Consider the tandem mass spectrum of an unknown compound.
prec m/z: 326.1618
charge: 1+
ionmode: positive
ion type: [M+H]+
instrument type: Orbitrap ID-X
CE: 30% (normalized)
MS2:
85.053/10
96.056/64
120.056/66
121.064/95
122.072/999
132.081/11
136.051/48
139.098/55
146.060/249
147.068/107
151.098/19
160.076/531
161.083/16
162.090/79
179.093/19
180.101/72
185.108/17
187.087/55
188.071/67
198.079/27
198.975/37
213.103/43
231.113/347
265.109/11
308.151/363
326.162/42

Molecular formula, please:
C17H19N5O2
Tentative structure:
C(Oc1cccc2c1ccn2C)C(=O)NCCNc1ncccn1
